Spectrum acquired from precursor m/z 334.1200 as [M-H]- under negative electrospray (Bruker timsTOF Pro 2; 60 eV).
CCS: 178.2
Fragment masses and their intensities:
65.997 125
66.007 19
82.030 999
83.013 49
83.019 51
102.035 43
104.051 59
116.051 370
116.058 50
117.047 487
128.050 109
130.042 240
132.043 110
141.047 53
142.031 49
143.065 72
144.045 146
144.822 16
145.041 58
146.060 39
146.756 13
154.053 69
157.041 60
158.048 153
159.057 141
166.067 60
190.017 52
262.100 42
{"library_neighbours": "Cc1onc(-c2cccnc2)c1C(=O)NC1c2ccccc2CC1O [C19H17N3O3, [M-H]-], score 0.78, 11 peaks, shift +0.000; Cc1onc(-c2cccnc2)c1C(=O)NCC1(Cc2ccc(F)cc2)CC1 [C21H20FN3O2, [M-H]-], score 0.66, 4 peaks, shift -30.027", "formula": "C19H17N3O3", "precursor_ion": "C19H16N3O3-", "fragments": "117.047 C7H5N2-, 116.051 C8H6N-, 82.030 C4H4NO-", "smiles": "Cc1onc(-c2ccccn2)c1C(=O)NC1c2ccccc2CC1O", "name": "N-[(1S,2R)-2-hydroxy-2,3-dihydro-1H-inden-1-yl]-5-methyl-3-(pyridin-2-yl)-1,2-oxazole-4-carboxamide"}
